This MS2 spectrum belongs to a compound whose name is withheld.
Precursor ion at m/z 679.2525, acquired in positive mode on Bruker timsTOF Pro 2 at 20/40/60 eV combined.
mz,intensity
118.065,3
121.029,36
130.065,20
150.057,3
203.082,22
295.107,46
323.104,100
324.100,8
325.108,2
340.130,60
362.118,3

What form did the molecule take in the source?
[2M+H]+
Formula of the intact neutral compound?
C18H17N3O4
Proposed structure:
c1cc(OCC(=O)N2c3ccccc3CC2C(N)=O)ccc1C(N)=O
